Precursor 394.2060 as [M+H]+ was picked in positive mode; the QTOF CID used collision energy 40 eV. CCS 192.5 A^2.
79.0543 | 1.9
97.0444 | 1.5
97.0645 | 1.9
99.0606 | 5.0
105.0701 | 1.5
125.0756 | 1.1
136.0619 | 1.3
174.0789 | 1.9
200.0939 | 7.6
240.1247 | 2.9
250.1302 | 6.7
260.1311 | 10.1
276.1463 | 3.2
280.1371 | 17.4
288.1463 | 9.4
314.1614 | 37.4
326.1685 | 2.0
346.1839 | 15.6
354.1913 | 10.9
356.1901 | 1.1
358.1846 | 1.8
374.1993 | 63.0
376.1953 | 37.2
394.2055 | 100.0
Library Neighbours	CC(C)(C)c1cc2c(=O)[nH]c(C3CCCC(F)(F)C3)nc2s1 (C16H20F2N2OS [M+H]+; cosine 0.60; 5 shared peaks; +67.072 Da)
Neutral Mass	393.1976
Candidate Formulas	C11H27ClF3N9O (+2.0 ppm), C19H25F2N5O2 (+2.8 ppm), C12H30F2N5O5P (+8.8 ppm); 64 CHNOPSFCl formulas within 10 ppm
Formula	C19H25F2N5O2
Fragments	376.1953 C19H24F2N5O+; 374.1993 C19H25FN5O2+; 314.1614 C16H20N5O2+
Smiles	OC1(Cn2cnc3c(N4C5CCCC4CC(F)(F)C5)ncnc32)CCOCC1
